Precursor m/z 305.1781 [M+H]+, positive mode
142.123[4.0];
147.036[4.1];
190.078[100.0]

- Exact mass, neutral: 304.1699
- what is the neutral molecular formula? C16H21FN4O
- Major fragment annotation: 190.078 C10H9FN3+; 147.036 C8H4FN2+; 142.123 C8H16NO+
- Propose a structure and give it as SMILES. CC1(C)COCCN1CCNc1ncnc2ccc(F)cc12
- Instrument: Bruker timsTOF Pro 2
- Collision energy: 40 eV
- Collision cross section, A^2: 168.1
